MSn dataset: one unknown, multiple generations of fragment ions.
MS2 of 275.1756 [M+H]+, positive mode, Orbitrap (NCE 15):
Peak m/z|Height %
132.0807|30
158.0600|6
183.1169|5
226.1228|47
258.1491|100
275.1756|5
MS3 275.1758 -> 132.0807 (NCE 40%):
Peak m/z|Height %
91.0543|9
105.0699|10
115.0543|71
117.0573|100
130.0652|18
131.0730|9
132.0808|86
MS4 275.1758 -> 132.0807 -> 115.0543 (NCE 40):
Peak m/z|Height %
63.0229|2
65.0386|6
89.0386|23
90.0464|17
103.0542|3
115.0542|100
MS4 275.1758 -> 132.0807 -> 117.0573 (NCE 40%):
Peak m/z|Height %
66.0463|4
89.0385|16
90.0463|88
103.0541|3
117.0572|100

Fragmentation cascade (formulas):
C16H23N2O2+ -(C7H13NO2)-> C9H10N+ -(H3N)-> C9H7+
C16H23N2O2+ -(C7H13NO2)-> C9H10N+ -(CH3)-> C8H7N+
FORMULA	C16H22N2O2
SMILES	COC1(CC(=O)NC2Cc3ccccc3C2N)CCC1
